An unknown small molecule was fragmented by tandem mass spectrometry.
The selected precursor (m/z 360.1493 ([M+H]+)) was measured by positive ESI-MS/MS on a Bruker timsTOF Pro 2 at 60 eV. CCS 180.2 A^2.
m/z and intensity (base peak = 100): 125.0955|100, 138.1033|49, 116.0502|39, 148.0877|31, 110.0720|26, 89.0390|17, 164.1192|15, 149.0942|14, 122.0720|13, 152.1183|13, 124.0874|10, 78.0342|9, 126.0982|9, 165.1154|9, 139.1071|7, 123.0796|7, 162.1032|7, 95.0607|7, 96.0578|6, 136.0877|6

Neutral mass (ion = [M+H]+): 360.1493 - 1.0073 = 359.1420 Da.
70 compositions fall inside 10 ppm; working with C17H21N5O2S (+1.2 ppm; RDBE 10).
Interpreting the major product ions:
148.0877 C8H10N3+, loss of C9H12N2O2S
138.1033 C7H12N3+, loss of C10H10N2O2S
116.0502 C8H6N+, loss of C9H16N4O2S
110.0720 C5H8N3+, loss of C12H14N2O2S
89.0390 C7H5+, loss of C10H17N5O2S
Which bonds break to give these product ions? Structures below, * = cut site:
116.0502 *c1cccc(C)c1C#N
110.0720 *c1nnc(C(C)C)n1*
89.0390 *c1cccc(C)c1*
With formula C17H21N5O2S, the structure that explains the spectrum is c1(C)cccc(S(=O)(=O)NC2CCc3nnc(C(C)C)n3C2)c1C#N.
The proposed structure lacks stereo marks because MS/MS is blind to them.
